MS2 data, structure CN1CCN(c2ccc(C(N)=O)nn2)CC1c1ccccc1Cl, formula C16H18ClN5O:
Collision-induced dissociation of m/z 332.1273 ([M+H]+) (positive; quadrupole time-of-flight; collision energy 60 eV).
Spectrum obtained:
**abundant, >30%** 79.030,91.055,101.039,102.047,103.055,117.058,118.066,122.072,125.016,128.062,137.016,144.082,165.078
**less abundant, 5-30%** 93.046,115.055,120.056
